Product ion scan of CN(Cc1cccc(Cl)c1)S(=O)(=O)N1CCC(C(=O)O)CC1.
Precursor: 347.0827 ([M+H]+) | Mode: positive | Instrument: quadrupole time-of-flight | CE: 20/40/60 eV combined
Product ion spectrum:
(82.0662 28) "C5H8N+"
(89.0394 50) "C7H5+"
(99.0001 31)
(125.0160 1000) "C7H6Cl+"
(175.0541 26)
(221.0599 90) "C7H13N2O4S+"
(347.0835 63) "C14H20ClN2O4S+"
